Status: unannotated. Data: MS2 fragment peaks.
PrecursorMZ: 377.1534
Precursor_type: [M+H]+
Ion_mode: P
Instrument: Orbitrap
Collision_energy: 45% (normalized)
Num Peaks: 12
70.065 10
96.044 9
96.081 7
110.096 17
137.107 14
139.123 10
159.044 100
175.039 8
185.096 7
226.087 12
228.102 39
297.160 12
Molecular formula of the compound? C19H24N2O4S. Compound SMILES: CS(=O)(=O)Cc1c(C(=O)N2CCC(N3CCCC3)C2)oc2ccccc12.
